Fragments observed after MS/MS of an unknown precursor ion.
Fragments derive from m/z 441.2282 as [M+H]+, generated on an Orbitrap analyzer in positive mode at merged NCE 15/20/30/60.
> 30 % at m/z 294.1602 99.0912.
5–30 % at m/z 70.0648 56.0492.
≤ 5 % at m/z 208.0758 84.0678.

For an [M+H]+ ion, the uncharged species has mass 441.2282 - 1.0073 = 440.2209 Da.
Taking C27H28N4O2 from the 62 candidates at 5 ppm (-0.7 ppm error, RDBE 16).
Proposed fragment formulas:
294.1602 C18H20N3O+, loss of C9H9NO
99.0912 C5H11N2+, loss of C22H18N2O2
70.0648 C4H8N+, loss of C23H21N3O2
56.0492 C3H6N+, loss of C24H23N3O2
Fragment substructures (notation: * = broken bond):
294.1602 *N1CCN(Cc2nc3cc(-c4ccccc4)ccc3o2)CC1
99.0912 *CN1CCN(*)CC1
With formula C27H28N4O2, the structure that explains the spectrum is O=C(NCCc1ccccc1)N1CCN(Cc2nc3cc(-c4ccccc4)ccc3o2)CC1.
